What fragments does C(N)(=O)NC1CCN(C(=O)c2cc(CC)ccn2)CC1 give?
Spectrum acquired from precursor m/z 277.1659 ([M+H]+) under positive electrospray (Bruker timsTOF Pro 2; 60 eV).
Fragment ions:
strong (>30%): 106.0656 [C7H8N+] 77.0389 [C6H5+] 79.0546
weak (<5%): 124.0761
CCS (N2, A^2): 163.5
